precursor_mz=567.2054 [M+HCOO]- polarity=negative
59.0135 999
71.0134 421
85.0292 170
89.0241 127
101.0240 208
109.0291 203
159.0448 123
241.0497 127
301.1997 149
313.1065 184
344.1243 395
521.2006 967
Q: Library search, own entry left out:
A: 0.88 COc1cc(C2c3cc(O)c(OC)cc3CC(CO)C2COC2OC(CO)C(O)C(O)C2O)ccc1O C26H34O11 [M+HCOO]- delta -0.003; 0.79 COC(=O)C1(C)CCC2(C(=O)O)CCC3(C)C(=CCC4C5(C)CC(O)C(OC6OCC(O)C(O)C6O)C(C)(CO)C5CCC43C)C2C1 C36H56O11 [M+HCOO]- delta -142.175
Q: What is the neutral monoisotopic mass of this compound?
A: 522.2101
Q: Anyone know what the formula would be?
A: C26H34O11
Q: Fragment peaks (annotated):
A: 521.2006 C26H33O11-, 344.1243 C19H20O6-, 101.0240 C4H5O3-, 71.0134 C3H3O2-, 59.0135 C2H3O2-
Q: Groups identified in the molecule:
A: phenol; alcohol; methoxy; glycoside; benzene ring
Q: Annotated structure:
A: O1C(CO)C(O)C(O)C(O)C1OCC1Cc2cc(OC)c(O)cc2C(c2ccc(O)c(OC)c2)C1CO
Q: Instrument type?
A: Orbitrap ID-X
Q: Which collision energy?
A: merged NCE 15/20/60
